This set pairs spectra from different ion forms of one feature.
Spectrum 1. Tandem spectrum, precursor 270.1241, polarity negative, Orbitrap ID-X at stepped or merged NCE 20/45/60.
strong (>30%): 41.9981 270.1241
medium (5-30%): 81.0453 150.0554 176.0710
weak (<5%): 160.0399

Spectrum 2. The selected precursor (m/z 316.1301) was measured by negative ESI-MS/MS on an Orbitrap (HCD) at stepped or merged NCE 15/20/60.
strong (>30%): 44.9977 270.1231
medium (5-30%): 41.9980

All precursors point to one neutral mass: 271.1314 from 270.1241 as [M-H]-, 271.1319 from 316.1301 as [M+HCOO]-.
What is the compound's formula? C15H17N3O2. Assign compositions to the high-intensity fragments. from the [M+HCOO]- precursor, 41.9980 CNO-. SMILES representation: COc1cccc(C(=O)NC2CCc3nc[nH]c3C2)c1.
